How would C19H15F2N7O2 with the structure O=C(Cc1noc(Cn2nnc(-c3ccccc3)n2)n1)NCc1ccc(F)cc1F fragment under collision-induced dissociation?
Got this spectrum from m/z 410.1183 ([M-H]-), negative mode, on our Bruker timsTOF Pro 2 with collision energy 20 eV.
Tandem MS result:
    117.046;5%
    144.046;6%
    145.052;54%
    168.027;25%
    172.051;8%
    189.047;14%
    209.053;43%
    410.120;100%
CCS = 189.6
